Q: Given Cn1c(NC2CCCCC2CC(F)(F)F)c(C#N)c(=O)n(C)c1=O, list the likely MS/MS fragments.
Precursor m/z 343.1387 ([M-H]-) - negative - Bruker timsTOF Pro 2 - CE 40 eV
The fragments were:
mass/charge = 79.029 140.088 164.047 169.077 179.057 189.084 198.103 203.057 209.090 218.080 226.098 229.096 246.104 255.089 281.105 283.120 289.110 303.126 323.133 343.138
Height = 5 11 14 25 6 41 10 10 15 8 14 28 6 14 3 100 4 28 79 10
CCS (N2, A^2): 175.0
